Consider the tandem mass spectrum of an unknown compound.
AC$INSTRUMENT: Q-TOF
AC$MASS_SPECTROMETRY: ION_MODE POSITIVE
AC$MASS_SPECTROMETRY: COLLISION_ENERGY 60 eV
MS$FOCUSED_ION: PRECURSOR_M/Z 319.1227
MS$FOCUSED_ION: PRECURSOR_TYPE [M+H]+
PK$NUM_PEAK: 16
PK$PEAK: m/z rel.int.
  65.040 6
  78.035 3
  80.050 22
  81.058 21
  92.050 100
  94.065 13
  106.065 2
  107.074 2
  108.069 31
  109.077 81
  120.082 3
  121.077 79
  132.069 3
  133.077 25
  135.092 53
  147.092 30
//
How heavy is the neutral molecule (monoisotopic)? 318.1150. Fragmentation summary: 121.077 C7H9N2+, 109.077 C6H9N2+, 92.050 C6H6N+. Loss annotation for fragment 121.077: C8H10N2O2S. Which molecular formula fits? C15H18N4O2S. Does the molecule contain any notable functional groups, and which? aniline nitrogen; sulfonamide; pyridine; piperazine. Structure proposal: n1cccc(S(=O)(=O)N2CCN(c3cccc(C)n3)CC2)c1. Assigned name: 1-(6-methylpyridin-2-yl)-4-(pyridine-3-sulfonyl)piperazine.
